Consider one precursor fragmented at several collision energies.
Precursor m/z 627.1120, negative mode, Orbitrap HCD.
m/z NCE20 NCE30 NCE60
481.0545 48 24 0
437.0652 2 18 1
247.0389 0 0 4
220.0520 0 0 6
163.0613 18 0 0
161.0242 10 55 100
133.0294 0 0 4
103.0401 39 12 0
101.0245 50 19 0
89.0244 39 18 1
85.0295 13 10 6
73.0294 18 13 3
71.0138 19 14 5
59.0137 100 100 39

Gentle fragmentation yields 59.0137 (C2H3O2-) as the main ion, while stronger fragmentation makes 161.0242 (C9H5O3-) the main ion.
adduct: [M-H]-
formula: C33H24O13
name: Edgeworoside A
smiles: Oc1ccc2cc(Oc3ccc4ccc(=O)oc4c3)c(=O)oc2c1-c1c(OC2OC(C)C(O)C(O)C2O)ccc2ccc(=O)oc12
main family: Thymelaeaceae
